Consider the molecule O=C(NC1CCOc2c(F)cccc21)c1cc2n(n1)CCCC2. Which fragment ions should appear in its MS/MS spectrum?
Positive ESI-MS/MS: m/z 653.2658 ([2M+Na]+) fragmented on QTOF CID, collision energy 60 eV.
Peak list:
- tall, > 30 %: 338.128 [C17H18FN3NaO2+]
- medium, 5–30 %: 263.119	149.072
- short, ≤ 5 %: 151.056 [C9H8FO+]
